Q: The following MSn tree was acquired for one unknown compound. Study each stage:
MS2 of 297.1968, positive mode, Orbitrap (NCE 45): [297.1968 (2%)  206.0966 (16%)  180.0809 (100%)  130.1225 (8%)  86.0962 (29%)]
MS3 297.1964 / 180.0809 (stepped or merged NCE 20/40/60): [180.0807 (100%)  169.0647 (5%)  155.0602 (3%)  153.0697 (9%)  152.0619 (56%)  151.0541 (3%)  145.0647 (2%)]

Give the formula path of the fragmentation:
C19H25N2O+, minus C6H15NO gives C13H10N+
Identify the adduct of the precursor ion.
[M+H]+
Neutral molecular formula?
C19H24N2O
Elucidated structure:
CCN(CC)CC(O)Cn1c2ccccc2c2ccccc21
